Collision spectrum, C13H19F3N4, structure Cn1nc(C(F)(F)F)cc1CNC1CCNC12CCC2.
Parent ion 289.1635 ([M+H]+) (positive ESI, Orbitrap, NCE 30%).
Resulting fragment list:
Large, over 30%:
110.0964
Medium, 5 to 30%:
81.0698	82.0650	163.0478
Small, up to 5%:
69.0697	93.0698
